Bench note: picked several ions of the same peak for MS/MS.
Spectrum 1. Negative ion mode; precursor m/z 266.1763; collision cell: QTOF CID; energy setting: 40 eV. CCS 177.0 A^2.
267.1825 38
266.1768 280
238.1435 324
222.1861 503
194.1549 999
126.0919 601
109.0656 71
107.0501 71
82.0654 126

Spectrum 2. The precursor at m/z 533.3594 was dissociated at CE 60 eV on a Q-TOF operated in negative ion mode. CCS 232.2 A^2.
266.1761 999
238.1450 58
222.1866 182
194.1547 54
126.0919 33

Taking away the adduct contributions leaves 267.1836 from 266.1763 as [M-H]-; 267.1833 from 533.3594 as [2M-H]-.
Formula	C15H25NO3
Fragments	from the [2M-H]- precursor, 266.1761 C15H24NO3-; 238.1450 C13H20NO3-; 222.1866 C14H24NO-; 194.1547 C12H20NO-; 126.0919 C7H12NO-
Smiles	C1CCC1(CC)C(=O)N1CCCC(CCC(=O)O)C1
